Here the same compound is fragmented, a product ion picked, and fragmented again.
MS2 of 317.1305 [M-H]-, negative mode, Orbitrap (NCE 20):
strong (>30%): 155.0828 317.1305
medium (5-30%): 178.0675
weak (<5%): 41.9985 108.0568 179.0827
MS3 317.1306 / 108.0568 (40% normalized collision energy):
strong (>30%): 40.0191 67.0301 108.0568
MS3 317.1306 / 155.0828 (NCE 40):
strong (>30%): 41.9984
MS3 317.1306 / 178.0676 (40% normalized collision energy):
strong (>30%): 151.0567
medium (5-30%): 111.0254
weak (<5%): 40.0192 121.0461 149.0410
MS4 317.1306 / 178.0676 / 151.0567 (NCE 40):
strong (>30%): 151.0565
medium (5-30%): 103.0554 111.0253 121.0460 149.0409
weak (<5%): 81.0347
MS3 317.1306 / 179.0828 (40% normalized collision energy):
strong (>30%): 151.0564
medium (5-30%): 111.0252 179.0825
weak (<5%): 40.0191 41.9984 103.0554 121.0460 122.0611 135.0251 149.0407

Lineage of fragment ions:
C17H18FN2O3-, minus C10H7FO gives C7H11N2O2-
C17H18FN2O3-, minus C7H9NO2 gives C10H9FNO-, minus CHN gives C9H8FO-
FORMULA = C17H19FN2O3
SMILES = Cc1c(CNC(=O)C2CCN(C)C(=O)C2)oc2ccc(F)cc12
NAME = N-[(5-fluoro-3-methyl-1-benzofuran-2-yl)methyl]-1-methyl-2-oxopiperidine-4-carboxamide
